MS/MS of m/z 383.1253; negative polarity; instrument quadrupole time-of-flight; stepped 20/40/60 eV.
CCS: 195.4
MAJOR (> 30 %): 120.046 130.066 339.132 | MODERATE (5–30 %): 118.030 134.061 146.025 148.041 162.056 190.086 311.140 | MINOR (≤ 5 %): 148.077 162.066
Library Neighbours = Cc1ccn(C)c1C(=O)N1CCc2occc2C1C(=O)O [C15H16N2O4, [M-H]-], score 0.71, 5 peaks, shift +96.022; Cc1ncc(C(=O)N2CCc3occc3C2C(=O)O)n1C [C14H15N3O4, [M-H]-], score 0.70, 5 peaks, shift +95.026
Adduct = [M-H]-
Candidate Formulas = C11H22F2N8OS2 (-0.1 ppm), C20H20N2O6 (+1.1 ppm), C14H21F4N4O2P (-3.3 ppm), C15H23ClF6O2 (+9.1 ppm); 131 CHNOPSFCl formulas within 10 ppm
Formula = C20H20N2O6
Rdbe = 12
Smiles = COc1ccc(CNC(=O)CN2C(=O)C(C)Oc3ccccc32)cc1C(=O)O
